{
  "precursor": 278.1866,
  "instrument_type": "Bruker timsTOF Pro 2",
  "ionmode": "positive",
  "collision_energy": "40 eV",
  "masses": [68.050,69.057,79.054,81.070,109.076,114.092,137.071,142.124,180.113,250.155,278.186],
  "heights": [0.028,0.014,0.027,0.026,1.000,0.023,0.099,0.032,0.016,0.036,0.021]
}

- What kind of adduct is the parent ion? [M+H]+
- If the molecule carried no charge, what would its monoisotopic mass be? 277.1790
- Write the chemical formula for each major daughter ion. 250.155 C13H20N3O2+; 142.124 C8H16NO+; 137.071 C7H9N2O+; 109.076 C6H9N2+
- Formula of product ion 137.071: C7H9N2O+
- Top-ranked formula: C15H23N3O2
- Double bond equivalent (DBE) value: 6
- Does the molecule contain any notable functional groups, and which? amide, morpholine, pyrazole
- Identify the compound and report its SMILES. Cc1n[nH]c(C)c1CC(=O)N1CCOCC1C1CCC1
